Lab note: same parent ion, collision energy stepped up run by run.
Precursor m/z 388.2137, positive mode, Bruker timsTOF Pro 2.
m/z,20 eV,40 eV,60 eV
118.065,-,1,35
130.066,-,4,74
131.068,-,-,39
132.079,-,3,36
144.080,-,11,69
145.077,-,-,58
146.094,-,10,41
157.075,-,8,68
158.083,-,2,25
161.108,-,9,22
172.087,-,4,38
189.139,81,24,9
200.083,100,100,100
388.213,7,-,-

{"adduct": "[M+H]+", "fragments": "200.083 C11H10N3O+, 189.139 C12H17N2+, 172.087 C10H10N3+, 161.108 C10H13N2+, 158.083 C10H10N2+, 157.075 C10H9N2+, 145.077 C9H9N2+, 144.080 C10H10N+", "formula": "C23H25N5O", "smiles": "Cc1c(NC(=O)N2CCCN3c4ccccc4CC3C2)cnn1-c1ccccc1"}
